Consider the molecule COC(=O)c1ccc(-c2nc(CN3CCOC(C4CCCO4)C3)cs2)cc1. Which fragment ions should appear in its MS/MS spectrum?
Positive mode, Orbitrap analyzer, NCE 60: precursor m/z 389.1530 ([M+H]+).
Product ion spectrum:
70.995:100 232.043:29[C12H10NO2S+] 44.979:19 162.055:19 98.060:5[C5H8NO+] 71.049:3[C4H7O+]
